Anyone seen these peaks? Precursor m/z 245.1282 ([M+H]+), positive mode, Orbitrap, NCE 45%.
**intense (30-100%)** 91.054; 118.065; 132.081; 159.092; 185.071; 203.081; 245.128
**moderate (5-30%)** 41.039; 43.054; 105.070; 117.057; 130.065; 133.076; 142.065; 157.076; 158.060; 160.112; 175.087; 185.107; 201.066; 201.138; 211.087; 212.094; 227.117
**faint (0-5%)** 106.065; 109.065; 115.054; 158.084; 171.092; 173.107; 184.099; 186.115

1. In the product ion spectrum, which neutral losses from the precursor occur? C3H6 (propene) to 203.081
2. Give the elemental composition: C14H16N2O2
3. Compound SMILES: Cc1ccccc1-n1ncc(C(=O)O)c1C(C)C
